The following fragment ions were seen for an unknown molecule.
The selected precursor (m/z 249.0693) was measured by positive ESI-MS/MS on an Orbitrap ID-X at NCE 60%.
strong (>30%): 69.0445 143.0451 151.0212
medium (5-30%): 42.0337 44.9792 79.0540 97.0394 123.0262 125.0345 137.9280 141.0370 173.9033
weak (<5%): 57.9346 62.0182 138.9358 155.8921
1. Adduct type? [M+H]+
2. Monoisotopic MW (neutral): 248.0619
3. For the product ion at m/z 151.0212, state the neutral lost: C4H6N2O
4. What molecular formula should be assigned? C12H12N2O2S
5. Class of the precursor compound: Carbonyl compounds
6. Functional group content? ketone, thioether, benzene ring, imidazole
7. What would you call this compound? Enoximone
8. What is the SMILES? CSc1ccc(C(=O)c2[nH]c(=O)[nH]c2C)cc1
